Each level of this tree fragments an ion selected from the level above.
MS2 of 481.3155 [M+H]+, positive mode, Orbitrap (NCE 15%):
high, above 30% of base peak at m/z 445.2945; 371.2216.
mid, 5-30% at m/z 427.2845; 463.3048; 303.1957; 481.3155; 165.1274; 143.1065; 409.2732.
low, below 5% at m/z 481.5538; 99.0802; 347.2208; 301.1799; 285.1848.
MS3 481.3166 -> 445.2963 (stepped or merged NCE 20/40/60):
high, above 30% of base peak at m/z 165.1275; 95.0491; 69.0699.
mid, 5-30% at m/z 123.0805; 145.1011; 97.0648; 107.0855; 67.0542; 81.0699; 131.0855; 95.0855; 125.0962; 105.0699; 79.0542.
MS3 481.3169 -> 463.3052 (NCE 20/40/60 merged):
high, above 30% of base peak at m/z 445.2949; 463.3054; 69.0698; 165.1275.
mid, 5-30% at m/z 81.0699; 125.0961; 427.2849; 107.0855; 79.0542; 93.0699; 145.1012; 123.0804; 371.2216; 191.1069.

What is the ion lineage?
C27H45O7+ -(H4O2)-> C27H41O5+
C27H45O7+ -(H2O)-> C27H43O6+
{"formula": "C27H44O7", "smiles": "C(CC(O)C(C)(O)C1CCC2(O)C3=CC(=O)C4CC(O)C(O)CC4(C)C3CCC12C)C(C)(C)O", "name": "20-HYDROXYECDYSONE", "reported_from": "Rhaponticum carthamoides, Ajuga reptans, Rhaponticum integrifolium, Spinacia oleracea, among others"}
